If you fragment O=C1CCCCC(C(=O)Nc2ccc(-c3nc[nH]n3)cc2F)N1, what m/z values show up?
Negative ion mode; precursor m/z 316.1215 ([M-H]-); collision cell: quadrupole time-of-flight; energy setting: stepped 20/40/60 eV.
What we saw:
peak_mz:
135.036 143.026 149.044 156.035 157.041 176.050 177.058 185.047 199.051 210.042 212.061 224.071 237.079 253.110 296.116 316.122
INTENSITY:
2 9 6 5 12 2 11 41 3 3 4 5 4 5 100 86
label:
[C7H4FN2-] [C8H3N2O-] - - [C9H5N2O-] - [C8H6FN4-] [C9H5N4O-] [C11H7N2O2-] [C10H4N5O-] - - - [C14H13N4O-] [C15H14N5O2-] [C15H15FN5O2-]
Ion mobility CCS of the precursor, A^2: 177.4
